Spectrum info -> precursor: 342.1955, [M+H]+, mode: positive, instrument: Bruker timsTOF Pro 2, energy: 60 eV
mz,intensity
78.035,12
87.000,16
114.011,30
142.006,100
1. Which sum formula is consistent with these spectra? C17H28ClN3O2
2. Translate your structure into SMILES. CC(C)N(CCO)CC1CCN(C(=O)c2cc(Cl)cn2C)CC1
3. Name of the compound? 2-({[1-(4-chloro-1-methyl-1H-pyrrole-2-carbonyl)piperidin-4-yl]methyl}(propan-2-yl)amino)ethan-1-ol
